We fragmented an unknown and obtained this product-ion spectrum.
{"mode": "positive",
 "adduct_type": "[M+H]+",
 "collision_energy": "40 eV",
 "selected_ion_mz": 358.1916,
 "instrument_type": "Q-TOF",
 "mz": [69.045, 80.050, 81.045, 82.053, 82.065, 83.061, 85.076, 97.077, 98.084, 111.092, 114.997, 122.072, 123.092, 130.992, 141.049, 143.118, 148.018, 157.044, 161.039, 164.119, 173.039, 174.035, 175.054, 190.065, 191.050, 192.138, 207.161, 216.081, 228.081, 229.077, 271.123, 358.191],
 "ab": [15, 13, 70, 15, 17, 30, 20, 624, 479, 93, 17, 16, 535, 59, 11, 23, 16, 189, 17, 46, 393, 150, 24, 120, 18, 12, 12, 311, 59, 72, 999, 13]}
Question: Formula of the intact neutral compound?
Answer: C15H27N5O3S
Question: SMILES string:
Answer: CC(C)NC(=O)CN1CCN(S(=O)(=O)c2cn(C(C)C)cn2)CC1
